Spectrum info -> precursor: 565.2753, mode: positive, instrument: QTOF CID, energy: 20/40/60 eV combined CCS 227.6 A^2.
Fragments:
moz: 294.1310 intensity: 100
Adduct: [2M+Na]+. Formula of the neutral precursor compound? C13H21NO5. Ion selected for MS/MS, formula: C26H42N2NaO10+. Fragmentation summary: 294.1310 C13H21NNaO5+.
